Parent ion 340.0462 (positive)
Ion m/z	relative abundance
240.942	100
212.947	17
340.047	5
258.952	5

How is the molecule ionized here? [M+H]+
Molecular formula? C14H15BrFN3O
Proposed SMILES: CC1(C)CCN(C(=O)c2nc3ccc(Br)cn3c2F)C1
Instrument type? Bruker timsTOF Pro 2
CE: 40 eV
Collision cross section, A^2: 166.6
